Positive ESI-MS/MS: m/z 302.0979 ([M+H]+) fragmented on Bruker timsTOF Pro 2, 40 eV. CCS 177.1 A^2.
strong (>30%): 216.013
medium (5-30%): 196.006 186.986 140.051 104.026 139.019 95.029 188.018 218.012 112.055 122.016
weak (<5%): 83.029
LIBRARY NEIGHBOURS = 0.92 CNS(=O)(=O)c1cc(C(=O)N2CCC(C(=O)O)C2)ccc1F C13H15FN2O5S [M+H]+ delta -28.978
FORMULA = C12H16FN3O3S
FRAGMENTS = 216.013 C8H7FNO3S+; 196.006 C8H6NO3S+; 188.018 C7H7FNO2S+; 186.986 C7H4FO3S+; 95.029 C6H4F+
SMILES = CNS(=O)(=O)c1cc(C(=O)N2CCNCC2)ccc1F
